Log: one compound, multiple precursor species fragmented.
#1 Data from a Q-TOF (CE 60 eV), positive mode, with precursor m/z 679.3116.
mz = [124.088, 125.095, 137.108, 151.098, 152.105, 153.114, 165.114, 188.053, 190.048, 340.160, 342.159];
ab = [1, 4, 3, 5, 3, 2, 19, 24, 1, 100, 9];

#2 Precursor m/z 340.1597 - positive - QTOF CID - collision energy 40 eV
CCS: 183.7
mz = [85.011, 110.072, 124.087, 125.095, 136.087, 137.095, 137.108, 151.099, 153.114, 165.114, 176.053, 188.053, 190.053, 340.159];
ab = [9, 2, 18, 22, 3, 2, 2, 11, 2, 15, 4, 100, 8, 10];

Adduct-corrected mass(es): 339.1522 from 679.3116 as [2M+H]+, 339.1524 from 340.1597 as [M+H]+.
{"formula": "C18H21N5S", "fragments": "from the [M+H]+ precursor, 188.053 C11H10NS+; 165.114 C8H13N4+; 151.099 C7H11N4+; 125.095 C6H11N3+; 124.087 C6H10N3+", "smiles": "c1ccc(-c2nc(C)c(CN3CCn4c(CC)nnc4C3)s2)cc1"}
